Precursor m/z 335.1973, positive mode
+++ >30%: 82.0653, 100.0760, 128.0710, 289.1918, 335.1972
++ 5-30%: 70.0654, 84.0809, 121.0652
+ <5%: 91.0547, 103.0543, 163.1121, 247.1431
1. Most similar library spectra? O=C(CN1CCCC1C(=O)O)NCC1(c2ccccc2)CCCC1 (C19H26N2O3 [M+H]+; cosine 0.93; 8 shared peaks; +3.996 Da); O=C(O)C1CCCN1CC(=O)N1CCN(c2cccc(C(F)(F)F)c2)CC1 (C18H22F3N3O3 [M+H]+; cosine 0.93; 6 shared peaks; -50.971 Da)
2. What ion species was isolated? [M+H]+
3. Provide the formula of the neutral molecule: C18H26N2O4
4. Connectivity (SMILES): CC(C)Oc1ccc(CCNC(=O)CN2CCCC2C(=O)O)cc1
5. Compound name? 1-[({2-[4-(propan-2-yloxy)phenyl]ethyl}carbamoyl)methyl]pyrrolidine-2-carboxylic acid
6. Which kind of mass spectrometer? Bruker timsTOF Pro 2
7. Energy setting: 20/40/60 eV combined
8. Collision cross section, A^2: 176.4
